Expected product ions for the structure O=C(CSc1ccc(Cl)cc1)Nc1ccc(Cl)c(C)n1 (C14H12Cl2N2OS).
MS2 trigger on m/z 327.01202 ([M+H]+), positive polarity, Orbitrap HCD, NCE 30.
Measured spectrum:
98.09629 2
142.02922 8
143.03695 100 C6H8ClN2+
156.98722 41 C7H6ClS+
183.03194 29 C8H8ClN2O+
184.03975 5 C8H9ClN2O+
309.00153 16 C14H11Cl2N2S+
327.01182 21 C14H13Cl2N2OS+
